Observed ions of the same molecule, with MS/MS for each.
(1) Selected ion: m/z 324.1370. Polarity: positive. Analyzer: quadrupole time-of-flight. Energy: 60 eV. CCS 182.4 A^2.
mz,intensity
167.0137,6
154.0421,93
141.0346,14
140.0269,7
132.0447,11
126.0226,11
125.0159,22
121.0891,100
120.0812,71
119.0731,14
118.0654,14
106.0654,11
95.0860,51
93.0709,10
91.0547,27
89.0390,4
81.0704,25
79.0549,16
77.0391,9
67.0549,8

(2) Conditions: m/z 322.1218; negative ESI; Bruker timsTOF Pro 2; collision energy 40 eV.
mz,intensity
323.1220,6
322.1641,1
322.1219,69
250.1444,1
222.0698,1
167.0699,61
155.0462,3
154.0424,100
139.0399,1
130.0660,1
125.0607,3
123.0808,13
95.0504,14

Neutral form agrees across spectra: 323.1297 from 324.1370 as [M+H]+, 323.1291 from 322.1218 as [M-H]-.
Q: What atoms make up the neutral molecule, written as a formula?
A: C17H22ClNO3
Q: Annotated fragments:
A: from the [M+H]+ precursor, 154.0421 C8H9ClN+; 121.0891 C8H11N+; 120.0812 C8H10N+; 95.0860 C7H11+; 91.0547 C7H7+
Q: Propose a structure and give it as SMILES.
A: O=C(O)C1CCC(CC(=O)N(C)c2ccc(C)c(Cl)c2)CC1
Q: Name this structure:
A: 4-{[(3-chloro-4-methylphenyl)(methyl)carbamoyl]methyl}cyclohexane-1-carboxylic acid
